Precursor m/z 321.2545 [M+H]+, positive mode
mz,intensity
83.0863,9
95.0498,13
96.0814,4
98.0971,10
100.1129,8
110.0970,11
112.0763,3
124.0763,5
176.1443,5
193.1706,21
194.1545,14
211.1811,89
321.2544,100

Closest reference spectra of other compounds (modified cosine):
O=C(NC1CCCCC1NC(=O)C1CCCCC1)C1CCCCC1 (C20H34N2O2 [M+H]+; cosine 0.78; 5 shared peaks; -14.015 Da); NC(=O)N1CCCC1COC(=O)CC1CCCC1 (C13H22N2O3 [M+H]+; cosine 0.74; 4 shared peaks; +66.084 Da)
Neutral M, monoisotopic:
320.2464
Which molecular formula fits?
C19H32N2O2
Annotated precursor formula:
C19H33N2O2+
Suggested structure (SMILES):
C=C(C)CC(C)C(=O)N1CCCCCCNC(=O)C2CCCC21
What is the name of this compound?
1-(2,4-dimethylpent-4-enoyl)-tetradecahydrocyclopenta[b]1,5-diazacycloundecan-9-one
Instrument:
Bruker timsTOF Pro 2
Collision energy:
stepped 20/40/60 eV
CCS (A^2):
174.4
